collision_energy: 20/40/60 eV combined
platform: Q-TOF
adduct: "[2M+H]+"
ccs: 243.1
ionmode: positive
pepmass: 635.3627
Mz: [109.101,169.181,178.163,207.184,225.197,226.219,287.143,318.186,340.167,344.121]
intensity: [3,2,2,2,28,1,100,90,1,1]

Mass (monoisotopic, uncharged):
317.1773
State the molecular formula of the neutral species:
C14H27N3O3S
Key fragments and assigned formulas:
225.197 C13H25N2O+
Library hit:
({2-[2-(cyclohexylmethyl)pyrrolidin-1-yl]-2-oxoethyl}sulfamoyl)(methyl)amine
Elucidated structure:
CNS(=O)(=O)NCC(=O)N1CCCC1CC1CCCCC1
